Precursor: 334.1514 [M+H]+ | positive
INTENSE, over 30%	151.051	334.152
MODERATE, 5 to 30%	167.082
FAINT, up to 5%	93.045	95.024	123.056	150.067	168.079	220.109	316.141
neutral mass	333.1437
candidate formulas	C15H19N5O4 (+1.3 ppm), C16H15N9 (-2.8 ppm), C15H19F4N3O (-6.9 ppm), C8H24FN7O2S2 (+7.3 ppm); 44 CHNOPSFCl formulas within 10 ppm
formula	C15H19N5O4
neutral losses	H2O (water) to 316.141
name	N-[(3S,4S)-4-[(1-methyl-1H-pyrazol-4-yl)oxy]oxolan-3-yl]-5H,6H,7H-pyrazolo[3,2-b][1,3]oxazine-2-carboxamide
smiles	Cn1cc(OC2COCC2NC(=O)c2cc3n(n2)CCCO3)cn1
instrument	Bruker timsTOF Pro 2
collision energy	stepped 20/40/60 eV
ccs	174.1
